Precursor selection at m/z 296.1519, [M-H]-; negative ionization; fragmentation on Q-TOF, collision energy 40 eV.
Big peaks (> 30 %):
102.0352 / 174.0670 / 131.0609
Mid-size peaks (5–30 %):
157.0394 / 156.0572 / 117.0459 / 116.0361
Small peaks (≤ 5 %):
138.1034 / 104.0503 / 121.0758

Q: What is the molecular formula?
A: C16H19N5O
Q: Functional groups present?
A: amide, aniline nitrogen, nitrile, benzene ring, imidazole
Q: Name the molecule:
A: 2-[(4-cyanophenyl)amino]-N-[(1S)-1-(1H-imidazol-2-yl)-2-methylpropyl]acetamide
Q: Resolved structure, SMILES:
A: CC(C)C(NC(=O)CNc1ccc(C#N)cc1)c1ncc[nH]1
